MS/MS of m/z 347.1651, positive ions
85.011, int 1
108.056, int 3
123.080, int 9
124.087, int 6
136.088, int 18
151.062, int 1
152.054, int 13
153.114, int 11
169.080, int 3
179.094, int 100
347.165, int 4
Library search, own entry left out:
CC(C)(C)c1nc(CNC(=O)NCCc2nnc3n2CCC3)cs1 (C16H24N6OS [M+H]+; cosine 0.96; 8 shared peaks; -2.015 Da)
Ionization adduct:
[M+H]+
How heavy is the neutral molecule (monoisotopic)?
346.1576
Formula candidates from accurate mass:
C16H22N6OS (+0.7 ppm), C11H22F4N6S (+4.5 ppm), C10H27ClN6O3S (+7.0 ppm), C11H20ClFN10 (+9.6 ppm); 62 CHNOPSFCl formulas within 10 ppm
Give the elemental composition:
C16H22N6OS
Note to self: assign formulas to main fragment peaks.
179.094 C8H11N4O+, 169.080 C8H13N2S+, 153.114 C7H13N4+, 152.054 C8H10NS+, 136.088 C7H10N3+, 124.087 C6H10N3+, 108.056 C5H6N3+
Which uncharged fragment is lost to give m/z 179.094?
C8H12N2S
Moieties:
urea, thiazole
Resolved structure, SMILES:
CC(NC(=O)NCCc1nnc2n1CCC2)c1csc(C2CC2)n1
Which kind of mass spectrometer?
Bruker timsTOF Pro 2
Energy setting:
stepped 20/40/60 eV
CCS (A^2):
184.2
